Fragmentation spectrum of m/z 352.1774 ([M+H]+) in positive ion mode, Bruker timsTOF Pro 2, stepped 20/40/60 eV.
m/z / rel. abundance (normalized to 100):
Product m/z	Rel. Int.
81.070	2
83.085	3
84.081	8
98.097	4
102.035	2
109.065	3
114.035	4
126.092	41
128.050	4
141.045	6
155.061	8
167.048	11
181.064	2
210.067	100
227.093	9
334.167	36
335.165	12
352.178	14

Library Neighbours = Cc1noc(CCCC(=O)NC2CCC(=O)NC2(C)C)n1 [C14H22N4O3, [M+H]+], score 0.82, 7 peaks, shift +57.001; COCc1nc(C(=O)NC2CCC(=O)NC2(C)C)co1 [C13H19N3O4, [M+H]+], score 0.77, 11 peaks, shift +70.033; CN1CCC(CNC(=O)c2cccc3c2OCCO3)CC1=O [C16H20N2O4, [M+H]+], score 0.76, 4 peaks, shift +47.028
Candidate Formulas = C19H21N5O2 (+1.7 ppm), C17H26N3O3P (-3.0 ppm), C11H26ClN9S (-5.5 ppm); 41 CHNOPSFCl formulas within 10 ppm
Formula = C19H21N5O2
Diagnostic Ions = 84.081 = tetrahydropyridinium (piperidine type)
Rdbe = 12
Groups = amide; lactam; nitrile; benzene ring; pyrazole
Smiles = Cc1cc(C(=O)NC2CCC(=O)NC2(C)C)nn1-c1cccc(C#N)c1
Name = 1-(3-cyanophenyl)-N-(2,2-dimethyl-6-oxopiperidin-3-yl)-5-methyl-1H-pyrazole-3-carboxamide
